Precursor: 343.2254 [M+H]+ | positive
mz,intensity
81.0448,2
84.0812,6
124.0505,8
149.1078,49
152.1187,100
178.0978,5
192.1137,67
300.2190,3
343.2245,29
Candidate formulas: C15H27FN6O2 (+0.5 ppm), C18H26N6O (+3.8 ppm), C17H33F3OS (-6.7 ppm), C12H31FN6O2S (-9.4 ppm); 24 CHNOPSFCl formulas within 10 ppm
What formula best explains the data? C18H26N6O
What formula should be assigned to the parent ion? C18H27N6O+
What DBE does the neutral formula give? 9
SMILES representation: C(NC(=O)N1CCC(n2cccn2)CC1)c1ccn(C2CCCC2)n1
Which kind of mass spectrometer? Bruker timsTOF Pro 2
CE: 20 eV
CCS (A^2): 184.5
